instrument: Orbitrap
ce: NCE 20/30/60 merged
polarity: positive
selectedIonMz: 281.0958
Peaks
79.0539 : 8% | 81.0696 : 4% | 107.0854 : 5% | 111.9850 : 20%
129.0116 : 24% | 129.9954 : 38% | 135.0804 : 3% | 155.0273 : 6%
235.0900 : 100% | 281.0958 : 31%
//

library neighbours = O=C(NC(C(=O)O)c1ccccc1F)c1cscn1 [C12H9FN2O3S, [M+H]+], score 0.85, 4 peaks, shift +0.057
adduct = [M+H]+
formula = C13H16N2O3S
precursor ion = C13H17N2O3S+
fragments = 235.0900 C12H15N2OS+; 129.0116 C4H5N2OS+; 111.9850 C4H2NOS+
neutral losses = CH2O2 (formic acid (or H2O + CO)) to 235.0900
smiles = O=C(O)C1CC2CCCCC2N1C(=O)c1cscn1
